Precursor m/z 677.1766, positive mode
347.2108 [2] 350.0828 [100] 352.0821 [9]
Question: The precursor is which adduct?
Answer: [2M+Na]+
Question: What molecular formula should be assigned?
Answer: C18H17NO3S
Question: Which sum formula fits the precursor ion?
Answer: C36H34N2NaO6S2+
Question: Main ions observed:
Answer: 350.0828 C18H17NNaO3S+
Question: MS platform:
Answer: Bruker timsTOF Pro 2
Question: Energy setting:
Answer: 20 eV
Question: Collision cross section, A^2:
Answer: 257.0
